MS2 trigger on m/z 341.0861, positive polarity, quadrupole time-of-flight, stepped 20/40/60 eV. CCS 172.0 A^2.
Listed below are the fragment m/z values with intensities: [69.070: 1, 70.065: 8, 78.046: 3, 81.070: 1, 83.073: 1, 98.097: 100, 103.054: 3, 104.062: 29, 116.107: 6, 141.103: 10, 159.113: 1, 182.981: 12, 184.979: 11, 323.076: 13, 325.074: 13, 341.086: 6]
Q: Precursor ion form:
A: [M+H]+
Q: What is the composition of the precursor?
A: C15H22BrN2O2+
Q: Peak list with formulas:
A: 323.076 C15H20BrN2O+, 104.062 C8H8+, 98.097 C6H12N+
Q: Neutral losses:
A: H2O (water) to 323.076
Q: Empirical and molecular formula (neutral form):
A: C15H21BrN2O2
Q: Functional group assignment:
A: alcohol, urea, benzene ring, piperidine, aryl bromide
Q: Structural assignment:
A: CC(NC(=O)N1CCCC(C)(O)C1)c1ccc(Br)cc1
Q: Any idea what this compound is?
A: N-[1-(4-bromophenyl)ethyl]-3-hydroxy-3-methylpiperidine-1-carboxamide
